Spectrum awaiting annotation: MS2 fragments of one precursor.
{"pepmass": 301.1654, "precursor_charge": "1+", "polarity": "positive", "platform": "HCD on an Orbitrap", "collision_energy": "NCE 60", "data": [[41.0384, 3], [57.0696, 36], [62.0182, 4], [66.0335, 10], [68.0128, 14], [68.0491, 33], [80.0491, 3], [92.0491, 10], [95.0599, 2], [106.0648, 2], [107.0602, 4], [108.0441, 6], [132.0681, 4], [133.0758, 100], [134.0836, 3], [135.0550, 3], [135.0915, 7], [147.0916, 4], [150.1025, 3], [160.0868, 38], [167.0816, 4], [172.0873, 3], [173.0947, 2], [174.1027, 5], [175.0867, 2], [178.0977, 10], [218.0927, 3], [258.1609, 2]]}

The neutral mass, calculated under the [M+H]+ assumption, is 301.1654 - 1.0073 = 300.1581 Da.
Candidate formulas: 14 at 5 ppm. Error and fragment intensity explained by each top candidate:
C11H21ClN8 +1.2 ppm, 74%
C16H20N4O2 -1.7 ppm, 98%
C9H17FN10O +3.5 ppm, 96%
C9H20N10S -4.0 ppm, 85%
C11H23F3N4S -4.8 ppm, 25%
Fragment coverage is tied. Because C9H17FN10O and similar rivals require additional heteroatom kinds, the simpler C16H20N4O2 is chosen (-1.7 ppm; RDBE 9).
The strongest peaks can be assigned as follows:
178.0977 C9H12N3O+, loss of C7H9NO
160.0868 C9H10N3+, loss of C7H11NO2
135.0915 C8H11N2+, loss of C8H10N2O2
133.0758 C8H9N2+, loss of C8H12N2O2
92.0491 C6H6N+, loss of C10H15N3O2
68.0128 C3H2NO+, loss of C13H19N3O
57.0696 C4H9+, loss of C12H12N4O2; butyl cation
Final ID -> Cc1cc(C(=O)Nc2cc(C(C)(C)C)no2)nc(C2CC2)n1 | C16H20N4O2
